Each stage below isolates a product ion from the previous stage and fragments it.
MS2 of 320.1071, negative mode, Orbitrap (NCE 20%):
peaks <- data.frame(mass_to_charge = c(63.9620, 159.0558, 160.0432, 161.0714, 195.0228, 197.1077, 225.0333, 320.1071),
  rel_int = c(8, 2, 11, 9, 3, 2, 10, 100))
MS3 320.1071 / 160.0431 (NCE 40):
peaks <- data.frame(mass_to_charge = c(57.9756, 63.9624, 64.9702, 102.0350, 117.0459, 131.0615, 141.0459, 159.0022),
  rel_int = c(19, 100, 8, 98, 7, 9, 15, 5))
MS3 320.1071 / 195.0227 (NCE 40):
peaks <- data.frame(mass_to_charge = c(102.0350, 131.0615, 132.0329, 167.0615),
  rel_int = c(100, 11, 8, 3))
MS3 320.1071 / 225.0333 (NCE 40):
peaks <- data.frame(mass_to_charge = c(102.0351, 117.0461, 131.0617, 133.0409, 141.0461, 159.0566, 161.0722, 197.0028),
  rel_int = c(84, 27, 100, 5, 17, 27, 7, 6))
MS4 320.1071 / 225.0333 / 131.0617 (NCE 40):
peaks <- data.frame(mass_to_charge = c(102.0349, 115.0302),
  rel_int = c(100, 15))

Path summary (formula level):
C15H18N3O3S-, minus C9H8N2O gives C6H10NO2S-
C15H18N3O3S-, minus C7H11NO gives C8H7N2O2S-
C15H18N3O3S-, minus C6H9N gives C9H9N2O3S-, minus CH2O3S gives C8H7N2-
Q: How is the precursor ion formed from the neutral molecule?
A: [M-H]-
Q: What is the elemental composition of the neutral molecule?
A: C15H19N3O3S
Q: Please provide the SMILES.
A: N#Cc1ccc(S(=O)(=O)N2CCCC3CC32)c(NCCO)c1
